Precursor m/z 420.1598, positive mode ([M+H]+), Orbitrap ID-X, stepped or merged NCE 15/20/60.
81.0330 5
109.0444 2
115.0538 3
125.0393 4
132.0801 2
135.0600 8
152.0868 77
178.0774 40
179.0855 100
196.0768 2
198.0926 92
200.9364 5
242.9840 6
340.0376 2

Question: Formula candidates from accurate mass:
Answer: C25H22FNO4 (-1.8 ppm), C17H24ClF2N5O3 (-2.5 ppm), C19H27ClFNO6 (+3.4 ppm); 75 CHNOPSFCl formulas within 5 ppm
Question: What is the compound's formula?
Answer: C25H22FNO4
Question: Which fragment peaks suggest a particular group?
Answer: 109.0444 = fluorobenzyl
Question: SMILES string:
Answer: CC(Cc1ccccc1F)(NC(=O)OCC1c2ccccc2-c2ccccc21)C(=O)O
